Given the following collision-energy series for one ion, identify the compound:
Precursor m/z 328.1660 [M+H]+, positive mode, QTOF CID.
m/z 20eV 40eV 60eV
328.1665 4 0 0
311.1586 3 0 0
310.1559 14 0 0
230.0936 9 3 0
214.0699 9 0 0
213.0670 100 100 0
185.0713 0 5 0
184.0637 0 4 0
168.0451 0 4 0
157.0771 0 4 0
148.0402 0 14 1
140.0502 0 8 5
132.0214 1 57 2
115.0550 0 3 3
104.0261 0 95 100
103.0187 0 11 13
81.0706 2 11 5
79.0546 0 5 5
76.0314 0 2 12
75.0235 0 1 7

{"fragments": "310.1559 C18H20N3O2+, 213.0670 C12H9N2O2+, 103.0187 C7H3O+, 81.0706 C6H9+, 76.0314 C6H4+", "formula": "C18H21N3O3", "name": "4-(3-cyclopropyl-1,2,4-oxadiazol-5-yl)-N-{[1-(hydroxymethyl)cyclobutyl]methyl}benzamide", "smiles": "O=C(NCC1(CO)CCC1)c1ccc(-c2nc(C3CC3)no2)cc1"}
